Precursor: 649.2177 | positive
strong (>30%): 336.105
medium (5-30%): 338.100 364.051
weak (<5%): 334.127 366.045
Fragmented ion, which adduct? [2M+Na]+. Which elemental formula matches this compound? C15H20FNO3S. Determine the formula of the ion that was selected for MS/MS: C30H40F2N2NaO6S2+. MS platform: Bruker timsTOF Pro 2. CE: 40 eV. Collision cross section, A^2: 247.0.
